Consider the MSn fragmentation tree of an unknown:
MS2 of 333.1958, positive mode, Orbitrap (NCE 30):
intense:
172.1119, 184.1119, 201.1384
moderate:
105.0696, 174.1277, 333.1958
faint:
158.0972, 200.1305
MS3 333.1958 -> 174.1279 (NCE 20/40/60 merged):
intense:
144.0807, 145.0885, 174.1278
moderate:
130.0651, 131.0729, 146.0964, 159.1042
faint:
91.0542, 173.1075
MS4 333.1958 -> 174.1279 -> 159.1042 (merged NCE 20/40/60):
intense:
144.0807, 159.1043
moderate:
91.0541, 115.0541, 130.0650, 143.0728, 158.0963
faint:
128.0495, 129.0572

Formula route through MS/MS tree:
C22H25N2O+ -(C10H9NO)-> C12H16N+ -(CH3)-> C11H13N+
Q: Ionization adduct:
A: [M+H]+
Q: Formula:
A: C22H24N2O
Q: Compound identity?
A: 1-(1-ETHYL-1,3,4,6-TETRAHYDRO-5H-AZEPINO[5,4,3-CD]INDOL-5-YL)-2-(2-METHYLPHENYL)-1-ETHANONE
Q: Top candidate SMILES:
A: CCn1cc2c3c(cccc31)CN(C(=O)Cc1ccccc1C)CC2
